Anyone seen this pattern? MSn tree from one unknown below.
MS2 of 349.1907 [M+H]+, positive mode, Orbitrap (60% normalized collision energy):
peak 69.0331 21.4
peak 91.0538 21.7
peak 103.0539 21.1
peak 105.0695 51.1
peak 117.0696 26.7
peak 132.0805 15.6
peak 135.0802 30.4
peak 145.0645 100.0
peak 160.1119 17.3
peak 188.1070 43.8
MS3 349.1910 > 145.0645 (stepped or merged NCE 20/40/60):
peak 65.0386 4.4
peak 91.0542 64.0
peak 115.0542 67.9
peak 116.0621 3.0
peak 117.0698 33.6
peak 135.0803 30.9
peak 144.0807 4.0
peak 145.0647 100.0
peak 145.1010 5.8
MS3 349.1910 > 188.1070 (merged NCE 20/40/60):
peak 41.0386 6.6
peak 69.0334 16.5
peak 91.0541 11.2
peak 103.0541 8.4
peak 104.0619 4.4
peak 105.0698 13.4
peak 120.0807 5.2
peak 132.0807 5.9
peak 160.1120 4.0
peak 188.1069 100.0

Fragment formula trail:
C22H25N2O2+ -(C12H16N2O)-> C10H9O+
C22H25N2O2+ -(C10H11NO)-> C12H14NO+
{"formula": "C22H24N2O2", "smiles": "O=C(NCc1ccc(CN2CCCC2=O)cc1)c1cccc2c1CCC2"}
